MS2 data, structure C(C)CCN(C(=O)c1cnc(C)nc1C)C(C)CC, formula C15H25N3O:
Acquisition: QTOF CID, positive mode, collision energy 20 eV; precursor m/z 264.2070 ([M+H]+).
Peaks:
(96.0449; 17);(128.1437; 42);
(130.1594; 37);(135.0557; 47);
(137.0711; 28);(152.0820; 4);
(208.1449; 15);(264.2071; 100)
